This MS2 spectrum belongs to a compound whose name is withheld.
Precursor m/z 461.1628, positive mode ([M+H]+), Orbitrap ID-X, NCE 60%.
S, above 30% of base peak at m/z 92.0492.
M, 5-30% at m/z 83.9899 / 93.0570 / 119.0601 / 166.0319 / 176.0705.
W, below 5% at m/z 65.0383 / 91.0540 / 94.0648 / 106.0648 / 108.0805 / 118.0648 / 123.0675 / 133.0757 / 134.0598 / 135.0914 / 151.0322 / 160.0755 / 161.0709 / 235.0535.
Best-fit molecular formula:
C25H24N4O3S
Identify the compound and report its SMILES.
COc1ccc(N2C(=O)C(CC(=O)Nc3cccc(C)c3)N(Cc3ccncc3)C2=S)cc1
